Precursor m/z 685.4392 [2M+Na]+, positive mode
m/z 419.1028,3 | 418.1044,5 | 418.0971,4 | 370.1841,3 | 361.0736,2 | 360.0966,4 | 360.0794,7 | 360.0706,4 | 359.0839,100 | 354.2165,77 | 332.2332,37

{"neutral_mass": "331.2260", "formula": "C19H29N3O2", "name": "4-(decahydronaphthalene-2-carbonyl)-2-(1-methyl-1H-pyrazol-4-yl)morpholine", "smiles": "Cn1cc(C2CN(C(=O)C3CCC4CCCCC4C3)CCO2)cn1", "instrument": "Bruker timsTOF Pro 2", "collision_energy": "20/40/60 eV combined"}
